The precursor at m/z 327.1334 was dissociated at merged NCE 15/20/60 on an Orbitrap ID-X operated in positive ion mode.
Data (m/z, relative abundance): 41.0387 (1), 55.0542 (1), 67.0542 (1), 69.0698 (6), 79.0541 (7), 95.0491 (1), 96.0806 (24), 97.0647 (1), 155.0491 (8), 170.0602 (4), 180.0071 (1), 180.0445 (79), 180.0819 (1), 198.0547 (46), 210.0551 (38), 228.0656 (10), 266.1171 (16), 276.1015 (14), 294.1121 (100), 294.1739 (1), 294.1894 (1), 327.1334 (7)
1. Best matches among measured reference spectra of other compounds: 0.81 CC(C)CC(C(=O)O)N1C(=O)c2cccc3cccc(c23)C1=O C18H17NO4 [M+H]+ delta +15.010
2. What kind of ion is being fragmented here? [M+H]+
3. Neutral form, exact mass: 326.1267
4. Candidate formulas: C10H19F5N2O4 (-1.1 ppm), C18H18N2O4 (-1.6 ppm), C11H24ClN4O3P (-4.1 ppm), C13H21F3N2O2S (-4.5 ppm), C11H23FN4O2S2 (+4.5 ppm); 27 CHNOPSFCl formulas within 5 ppm
5. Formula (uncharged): C18H18N2O4
6. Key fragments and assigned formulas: 294.1121 C18H16NO3+; 198.0547 C12H8NO2+; 180.0445 C12H6NO+
7. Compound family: Isoquinolones and derivatives
8. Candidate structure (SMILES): O=C(CCCCCN1C(=O)c2cccc3cccc(c23)C1=O)NO
9. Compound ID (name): scriptaid
